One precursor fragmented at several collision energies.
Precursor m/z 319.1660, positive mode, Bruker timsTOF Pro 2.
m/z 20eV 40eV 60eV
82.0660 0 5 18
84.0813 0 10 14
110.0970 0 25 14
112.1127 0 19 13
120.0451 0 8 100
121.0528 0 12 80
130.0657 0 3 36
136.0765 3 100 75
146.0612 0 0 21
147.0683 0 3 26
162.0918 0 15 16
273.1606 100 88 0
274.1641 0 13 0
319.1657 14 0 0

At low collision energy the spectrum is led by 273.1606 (C16H21N2O2+); at high energy, 120.0451 (C7H6NO+) takes over.
Adduct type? [M+H]+. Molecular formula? C17H22N2O4. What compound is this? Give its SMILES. COc1ccccc1N1CCC(N2CCCCC2C(=O)O)C1=O.
